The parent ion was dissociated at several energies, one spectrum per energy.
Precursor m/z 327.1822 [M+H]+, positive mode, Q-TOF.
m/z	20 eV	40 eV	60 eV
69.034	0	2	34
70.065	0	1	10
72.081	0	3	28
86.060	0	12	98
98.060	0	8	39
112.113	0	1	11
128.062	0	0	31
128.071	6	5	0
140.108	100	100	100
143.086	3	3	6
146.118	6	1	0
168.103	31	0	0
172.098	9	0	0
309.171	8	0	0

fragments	168.103 C9H14NO2+, 140.108 C8H14NO+, 112.113 C7H14N+, 98.060 C5H8NO+, 86.060 C4H8NO+, 72.081 C4H10N+, 70.065 C4H8N+, 69.034 C4H5O+
formula	C18H22N4O2
smiles	CC(C)C(C(=O)Nc1ccn(-c2ccccc2)n1)N1CCCC1=O
name	3-methyl-2-(2-oxopyrrolidin-1-yl)-N-(1-phenyl-1H-pyrazol-3-yl)butanamide
